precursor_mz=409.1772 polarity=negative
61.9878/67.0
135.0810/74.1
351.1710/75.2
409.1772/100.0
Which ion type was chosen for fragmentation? [M-H]-
What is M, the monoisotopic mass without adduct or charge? 410.1842
Candidate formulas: C22H32FO2PS (0.0 ppm), C16H31F4O5P (-0.1 ppm), C23H26N2O5 (+0.7 ppm), C16H31F5N2S2 (-1.0 ppm), C19H33F2O3PS (-2.8 ppm); 61 CHNOPSFCl formulas within 5 ppm
So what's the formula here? C23H26N2O5
What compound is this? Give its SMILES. CC(C)c1ccc(OCC(=O)NCC2CC(=O)N(c3ccc4c(c3)OCO4)C2)cc1
Instrument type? Orbitrap ID-X
Which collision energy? stepped or merged NCE 20/45/60
